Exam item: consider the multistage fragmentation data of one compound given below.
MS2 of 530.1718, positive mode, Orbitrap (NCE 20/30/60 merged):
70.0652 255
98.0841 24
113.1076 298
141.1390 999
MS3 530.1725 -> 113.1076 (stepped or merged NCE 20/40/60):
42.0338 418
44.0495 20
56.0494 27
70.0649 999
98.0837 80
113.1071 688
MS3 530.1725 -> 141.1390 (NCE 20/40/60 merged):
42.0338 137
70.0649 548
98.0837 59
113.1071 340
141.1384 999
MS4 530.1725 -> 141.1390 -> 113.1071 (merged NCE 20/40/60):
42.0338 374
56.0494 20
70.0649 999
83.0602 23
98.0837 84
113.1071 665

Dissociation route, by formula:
C26H30Cl2N5O3+ -(C20H17Cl2N3O3)-> C6H13N2+
C26H30Cl2N5O3+ -(C18H13Cl2N3O3)-> C8H17N2+ -(C2H4)-> C6H13N2+
{"adduct": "[M+H]+", "formula": "C26H29Cl2N5O3", "smiles": "COc1cc(Nc2c(C#N)cnc3cc(OCCCN4CCN(C)CC4)c(OC)cc23)c(Cl)cc1Cl", "name": "Bosutinib"}
